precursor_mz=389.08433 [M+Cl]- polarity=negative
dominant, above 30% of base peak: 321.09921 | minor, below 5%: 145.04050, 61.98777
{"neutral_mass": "354.1150", "candidate_formulas": "C18H18N4O2S (-0.3 ppm), C15H22ClF3N2S (+1.4 ppm), C19H19N2O3P (+4.5 ppm); 46 CHNOPSFCl formulas within 5 ppm", "formula": "C18H18N4O2S", "rdbe": "12", "smiles": "Cc1ccc(-c2ccc(=O)n(C(C)C(=O)Nc3ncc(C)s3)n2)cc1", "instrument": "Orbitrap ID-X", "collision_energy": "NCE 20"}
